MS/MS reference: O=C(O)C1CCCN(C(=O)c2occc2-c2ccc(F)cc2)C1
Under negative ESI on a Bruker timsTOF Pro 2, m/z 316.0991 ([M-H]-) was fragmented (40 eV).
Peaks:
MEDIUM (5-30%): m/z 135.025	133.046
STRONG (above 30% of base peak): m/z 161.041
